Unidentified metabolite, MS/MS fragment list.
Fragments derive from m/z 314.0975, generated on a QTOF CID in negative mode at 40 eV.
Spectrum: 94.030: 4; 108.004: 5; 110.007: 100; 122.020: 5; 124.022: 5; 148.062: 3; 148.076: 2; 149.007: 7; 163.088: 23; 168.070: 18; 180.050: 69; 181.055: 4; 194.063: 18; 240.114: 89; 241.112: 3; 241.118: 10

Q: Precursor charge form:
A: [M-H]-
Q: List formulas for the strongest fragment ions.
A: 168.070 C11H8N2-; 163.088 C9H11N2O-; 149.007 C8H5OS-; 124.022 C6H6NS-; 110.007 C5H4NS-; 108.004 C6H4S-
Q: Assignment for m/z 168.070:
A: C11H8N2-
Q: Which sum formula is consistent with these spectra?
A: C16H17N3O2S
Q: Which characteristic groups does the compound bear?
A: amide; thioether; benzene ring; pyridine
Q: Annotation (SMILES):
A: CN(C)C(=O)c1ccc(NC(=O)CSc2ccccn2)cc1
Q: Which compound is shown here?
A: N,N-dimethyl-4-[2-(pyridin-2-ylsulfanyl)acetamido]benzamide
